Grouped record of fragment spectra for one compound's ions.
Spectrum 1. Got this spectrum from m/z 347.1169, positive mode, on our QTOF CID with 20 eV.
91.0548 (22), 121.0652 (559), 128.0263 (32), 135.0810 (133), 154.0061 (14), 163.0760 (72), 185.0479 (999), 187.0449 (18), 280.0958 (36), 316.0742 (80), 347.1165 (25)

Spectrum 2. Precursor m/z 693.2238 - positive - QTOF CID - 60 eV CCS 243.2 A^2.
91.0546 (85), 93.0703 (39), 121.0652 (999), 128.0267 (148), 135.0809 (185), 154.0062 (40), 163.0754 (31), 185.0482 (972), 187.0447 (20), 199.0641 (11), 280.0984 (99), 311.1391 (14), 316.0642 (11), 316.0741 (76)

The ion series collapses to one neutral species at 346.1096 from 347.1169 as [M+H]+; 346.1083 from 693.2238 as [2M+H]+.
Question: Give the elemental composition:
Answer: C18H19ClN2O3
Question: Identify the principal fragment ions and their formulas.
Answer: from the [2M+H]+ precursor, 185.0482 C8H10ClN2O+, 135.0809 C9H11O+, 128.0267 C6H7ClN+, 121.0652 C8H9O+, 91.0546 C7H7+
Question: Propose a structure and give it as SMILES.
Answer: CNC(=O)c1ccc(Cl)c(NC(=O)CCc2ccccc2OC)c1
